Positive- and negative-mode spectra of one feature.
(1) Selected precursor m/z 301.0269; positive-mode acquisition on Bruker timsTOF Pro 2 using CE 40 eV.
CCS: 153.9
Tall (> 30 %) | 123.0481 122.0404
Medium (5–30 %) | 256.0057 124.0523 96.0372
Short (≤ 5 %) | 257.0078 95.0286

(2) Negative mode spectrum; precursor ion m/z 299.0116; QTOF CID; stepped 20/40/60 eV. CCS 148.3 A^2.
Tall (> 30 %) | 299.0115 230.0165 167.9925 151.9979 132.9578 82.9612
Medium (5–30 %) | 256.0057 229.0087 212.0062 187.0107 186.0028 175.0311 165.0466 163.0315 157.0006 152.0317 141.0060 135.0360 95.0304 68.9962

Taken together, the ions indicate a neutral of 300.0196 from 301.0269 as [M+H]+; 300.0189 from 299.0116 as [M-H]-.
Question: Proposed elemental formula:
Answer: C9H8F4N2O3S
Question: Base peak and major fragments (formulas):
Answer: from the [M-H]- precursor, 230.0165 C8H7FN2O3S-, 229.0087 C8H6FN2O3S-, 167.9925 C7H3FNOS-, 157.0006 C6H4FNOS-, 132.9578 CF3O2S-
Question: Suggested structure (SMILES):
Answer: NC(=O)CNc1ccc(F)cc1S(=O)(=O)C(F)(F)F
Question: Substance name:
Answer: 2-[(4-fluoro-2-trifluoromethanesulfonylphenyl)amino]acetamide
